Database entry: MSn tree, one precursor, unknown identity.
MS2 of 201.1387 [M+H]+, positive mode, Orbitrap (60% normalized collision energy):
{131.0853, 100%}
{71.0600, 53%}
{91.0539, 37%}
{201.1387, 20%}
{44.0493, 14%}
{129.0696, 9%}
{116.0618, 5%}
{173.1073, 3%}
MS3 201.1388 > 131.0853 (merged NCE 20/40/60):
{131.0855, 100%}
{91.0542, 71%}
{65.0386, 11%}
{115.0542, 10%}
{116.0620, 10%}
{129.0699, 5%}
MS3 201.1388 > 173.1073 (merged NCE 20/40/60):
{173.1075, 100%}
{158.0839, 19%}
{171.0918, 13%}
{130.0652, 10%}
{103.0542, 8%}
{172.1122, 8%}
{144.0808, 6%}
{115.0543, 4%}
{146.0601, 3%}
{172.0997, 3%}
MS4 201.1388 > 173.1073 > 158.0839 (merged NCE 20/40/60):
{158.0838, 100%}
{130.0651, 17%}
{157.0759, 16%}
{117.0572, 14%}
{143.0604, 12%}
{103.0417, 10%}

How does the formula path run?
C13H17N2+ -(C3H6N2)-> C10H11+
C13H17N2+ -(C2H4)-> C11H13N2+ -(CH3)-> C10H10N2+
formula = C13H16N2
smiles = C1(C2CCCc3ccccc32)=NCCN1
name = Lopac-T-4264
